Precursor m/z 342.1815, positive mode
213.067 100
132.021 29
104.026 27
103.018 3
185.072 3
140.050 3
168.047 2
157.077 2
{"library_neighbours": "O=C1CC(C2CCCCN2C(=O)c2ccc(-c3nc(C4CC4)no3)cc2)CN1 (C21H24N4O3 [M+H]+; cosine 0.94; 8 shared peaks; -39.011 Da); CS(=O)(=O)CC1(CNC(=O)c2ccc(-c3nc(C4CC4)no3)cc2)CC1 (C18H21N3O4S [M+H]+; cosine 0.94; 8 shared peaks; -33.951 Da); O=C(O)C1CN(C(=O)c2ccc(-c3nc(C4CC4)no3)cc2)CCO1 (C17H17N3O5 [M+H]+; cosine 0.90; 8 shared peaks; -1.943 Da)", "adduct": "[M+H]+", "neutral_mass": "341.1739", "candidate_formulas": "C19H23N3O3 (+0.8 ppm), C12H23N9OS (-1.2 ppm), C16H30ClF2NS (-3.9 ppm), C14H23F4N3O2 (+4.6 ppm), C17H20FN7 (-6.4 ppm); 42 CHNOPSFCl formulas within 10 ppm", "formula": "C19H23N3O3", "fragments": "213.067 C12H9N2O2+", "rdbe": "10", "smiles": "CC(C)(O)C1CCCN1C(=O)c1ccc(-c2nc(C3CC3)no2)cc1", "instrument": "Bruker timsTOF Pro 2", "collision_energy": "40 eV", "ccs": "189.9"}
